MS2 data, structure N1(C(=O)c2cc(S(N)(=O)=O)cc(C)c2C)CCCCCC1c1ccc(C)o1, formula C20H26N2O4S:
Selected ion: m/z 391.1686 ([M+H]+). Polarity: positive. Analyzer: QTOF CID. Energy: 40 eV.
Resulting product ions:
Dominant (over 30%) | 212.0384
Intermediate (5 to 30%) | 120.0820, 163.1126, 184.0435
Minor (up to 5%) | 95.0501, 121.0658
